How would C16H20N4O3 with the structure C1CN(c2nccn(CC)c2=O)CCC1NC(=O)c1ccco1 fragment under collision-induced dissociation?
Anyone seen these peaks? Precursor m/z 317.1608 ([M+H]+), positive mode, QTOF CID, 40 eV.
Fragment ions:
above 30% of base peak: 150.0559 [C8H8NO2+],152.0827 [C7H10N3O+],178.0985 [C9H12N3O+]. 5-30%: 92.0499 [C6H6N+],95.0129 [C5H3O2+],97.0400 [C4H5N2O+],124.0511 [C5H6N3O+],125.0711 [C6H9N2O+],150.0675 [C7H8N3O+],206.1299 [C11H16N3O+]. below 5%: 96.0814 [C6H10N+],112.0514,120.0450 [C7H6NO+],140.0825 [C6H10N3O+],151.0648 [C8H9NO2+],161.0719 [C9H9N2O+],162.0677 [C8H8N3O+],191.1058.
CCS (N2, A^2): 172.6
